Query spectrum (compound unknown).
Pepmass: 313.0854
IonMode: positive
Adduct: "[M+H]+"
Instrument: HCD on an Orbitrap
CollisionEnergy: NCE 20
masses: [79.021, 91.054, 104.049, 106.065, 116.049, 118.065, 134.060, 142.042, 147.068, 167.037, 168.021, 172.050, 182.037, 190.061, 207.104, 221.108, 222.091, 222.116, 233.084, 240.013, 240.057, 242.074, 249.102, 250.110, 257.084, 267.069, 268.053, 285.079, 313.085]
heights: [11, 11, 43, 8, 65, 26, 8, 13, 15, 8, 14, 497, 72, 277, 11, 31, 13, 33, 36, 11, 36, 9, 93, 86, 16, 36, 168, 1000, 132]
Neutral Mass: 312.0778
Precursor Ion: C16H14ClN4O+
Fragments: 172.050 C9H6N3O+, 116.049 C8H6N+, 104.049 C7H6N+
Formula: C16H13ClN4O
Rdbe: 12
Groups: amide, benzene ring, aryl chloride
Smiles: Cc1ccc(NC(=O)c2n[nH]nc2-c2ccccc2)cc1Cl
